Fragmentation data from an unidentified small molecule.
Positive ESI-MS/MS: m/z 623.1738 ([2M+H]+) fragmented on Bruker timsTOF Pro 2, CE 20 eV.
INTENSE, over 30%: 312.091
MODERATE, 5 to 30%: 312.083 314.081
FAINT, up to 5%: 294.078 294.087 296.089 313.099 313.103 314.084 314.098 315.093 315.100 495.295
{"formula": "C14H17NO5S", "smiles": "CCS(=O)(=O)c1cccc(C(=O)NC2CC(C(=O)O)C2)c1"}
